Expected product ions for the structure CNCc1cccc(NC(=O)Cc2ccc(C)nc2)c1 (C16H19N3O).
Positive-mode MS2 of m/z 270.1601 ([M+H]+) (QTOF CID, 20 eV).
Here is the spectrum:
270.1609(56) <C16H20N3O+>
241.1348(2) <C15H17N2O+>
239.1186(79) <C15H15N2O+>
211.1234(2) <C14H15N2+>
196.1134(2)
134.0605(6) <C8H8NO+>
106.0657(100) <C7H8N+>
CCS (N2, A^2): 158.0
